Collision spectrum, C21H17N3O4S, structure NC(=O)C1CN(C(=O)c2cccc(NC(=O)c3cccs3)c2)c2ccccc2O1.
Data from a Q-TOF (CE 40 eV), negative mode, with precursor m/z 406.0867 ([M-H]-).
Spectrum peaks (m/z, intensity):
"m/e","I","assignment"
"82.9965","61","C4H3S-"
"108.0457","39","C6H6NO-"
"116.0510","18","C8H6N-"
"118.0307","22","C7H4NO-"
"120.0458","7","C7H6NO-"
"134.0612","29","C8H8NO-"
"143.0251","11","C8H3N2O-"
"160.0406","100","C9H6NO2-"
"161.0374","32",""
"162.0195","13",""
"186.0197","11","C10H4NO3-"
"201.0284","12",""
"202.0342","16","C11H8NOS-"
"227.0289","33","C12H7N2OS-"
"244.0451","15","C13H10NO2S-"
"246.0252","10",""
"253.0623","13","C14H9N2O3-"
"270.0225","9","C14H8NO3S-"
"279.0772","9","C16H11N2O3-"
"322.0864","34",""
CCS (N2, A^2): 193.9
